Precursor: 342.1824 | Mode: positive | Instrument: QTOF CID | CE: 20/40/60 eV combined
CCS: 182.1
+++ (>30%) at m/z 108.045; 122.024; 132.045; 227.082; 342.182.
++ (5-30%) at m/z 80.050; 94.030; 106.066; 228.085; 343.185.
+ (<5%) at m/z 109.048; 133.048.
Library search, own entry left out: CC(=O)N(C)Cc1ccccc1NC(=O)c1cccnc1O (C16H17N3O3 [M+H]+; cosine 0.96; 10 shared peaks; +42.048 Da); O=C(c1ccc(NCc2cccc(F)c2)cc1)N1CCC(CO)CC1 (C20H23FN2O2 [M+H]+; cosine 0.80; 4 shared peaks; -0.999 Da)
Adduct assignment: [M+H]+
What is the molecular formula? C19H23N3O3
Structure, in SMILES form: CC1CN(Cc2ccccc2NC(=O)c2cccnc2O)CC(C)O1
